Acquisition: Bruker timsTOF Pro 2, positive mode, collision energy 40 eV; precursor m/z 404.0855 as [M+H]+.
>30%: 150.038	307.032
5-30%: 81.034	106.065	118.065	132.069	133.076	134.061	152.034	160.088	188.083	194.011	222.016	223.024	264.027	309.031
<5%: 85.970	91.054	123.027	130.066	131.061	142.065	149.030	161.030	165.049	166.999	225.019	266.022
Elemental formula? C17H17N5O3S2. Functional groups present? amide, imide, aniline nitrogen, urea, thioether, benzene ring, furan. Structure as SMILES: Cc1ccc(Nc2nnc(SCC(=O)NC(=O)NCc3ccco3)s2)cc1.
